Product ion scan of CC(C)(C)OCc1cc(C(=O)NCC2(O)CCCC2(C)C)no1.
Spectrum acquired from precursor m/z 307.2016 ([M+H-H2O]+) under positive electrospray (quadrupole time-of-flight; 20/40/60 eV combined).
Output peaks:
peak	MZ	height	ion
1	95.0859	4.0	C7H11+
2	109.1013	3.6	C8H13+
3	112.0398	12.5	C5H6NO2+
4	125.0349	10.6	C5H5N2O2+
5	126.0188	30.3	C5H4NO3+
6	127.0499	5.4	C5H7N2O2+
7	155.0452	7.4	C6H7N2O3+
8	182.0815	67.5	C9H12NO3+
9	199.1083	3.0	C9H15N2O3+
10	211.1082	100.0	C10H15N2O3+
11	213.1186	5.2
12	307.2028	30.7	C17H27N2O3+
CCS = 182.2
